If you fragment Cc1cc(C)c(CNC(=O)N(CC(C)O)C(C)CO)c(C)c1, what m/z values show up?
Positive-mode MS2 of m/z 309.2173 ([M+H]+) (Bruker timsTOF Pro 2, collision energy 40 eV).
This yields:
strong (>30%): 116.1076 133.1017 134.1181
medium (5-30%): 98.0970 105.0707
weak (<5%): 91.0550 117.0701 142.0869
